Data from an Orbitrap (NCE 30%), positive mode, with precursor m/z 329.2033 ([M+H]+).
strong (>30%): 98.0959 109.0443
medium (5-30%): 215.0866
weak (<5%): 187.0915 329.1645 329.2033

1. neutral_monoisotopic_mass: 328.1951
2. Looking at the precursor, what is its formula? C20H26FN2O+
3. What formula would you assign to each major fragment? 215.0866 C14H12FO+; 109.0443 C7H6F+; 98.0959 C6H12N+
4. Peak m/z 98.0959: C6H12N+
5. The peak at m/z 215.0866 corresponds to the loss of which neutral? C6H14N2
6. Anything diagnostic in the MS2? 109.0443 = fluorobenzyl
7. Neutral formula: C20H25FN2O
8. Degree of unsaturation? 9
9. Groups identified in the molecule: secondary amine, benzene ring, piperidine, aryl fluoride
10. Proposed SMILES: Fc1ccccc1COc1ccccc1CNCC1CCNCC1
